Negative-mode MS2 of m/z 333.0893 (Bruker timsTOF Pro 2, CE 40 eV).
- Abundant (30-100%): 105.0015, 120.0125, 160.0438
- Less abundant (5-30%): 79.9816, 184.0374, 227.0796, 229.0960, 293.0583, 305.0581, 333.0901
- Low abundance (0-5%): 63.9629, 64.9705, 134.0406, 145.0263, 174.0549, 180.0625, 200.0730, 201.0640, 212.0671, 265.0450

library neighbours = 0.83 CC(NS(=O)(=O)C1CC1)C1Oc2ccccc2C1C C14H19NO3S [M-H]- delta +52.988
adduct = [M-H]-
neutral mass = 334.0963
formula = C14H17F3N2O2S
rdbe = 6
smiles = O=S(=O)(NC1CCN(c2ccccc2C(F)(F)F)C1)C1CC1
